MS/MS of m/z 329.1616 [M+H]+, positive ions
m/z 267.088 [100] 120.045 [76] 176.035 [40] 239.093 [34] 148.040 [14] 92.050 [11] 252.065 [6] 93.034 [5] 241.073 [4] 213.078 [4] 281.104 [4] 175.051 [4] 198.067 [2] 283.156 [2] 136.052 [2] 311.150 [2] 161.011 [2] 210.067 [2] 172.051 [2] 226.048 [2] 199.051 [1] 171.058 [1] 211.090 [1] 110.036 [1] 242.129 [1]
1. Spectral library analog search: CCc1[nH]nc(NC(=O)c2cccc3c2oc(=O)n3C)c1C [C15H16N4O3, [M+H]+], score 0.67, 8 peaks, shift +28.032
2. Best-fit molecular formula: C17H20N4O3
3. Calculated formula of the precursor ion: C17H21N4O3+
4. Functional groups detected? amide, benzene ring, pyrazole
5. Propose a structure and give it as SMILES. CCC(CC)c1cc(NC(=O)c2cccc3c2oc(=O)n3C)[nH]n1
6. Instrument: Bruker timsTOF Pro 2
7. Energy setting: 60 eV
8. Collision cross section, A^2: 183.9
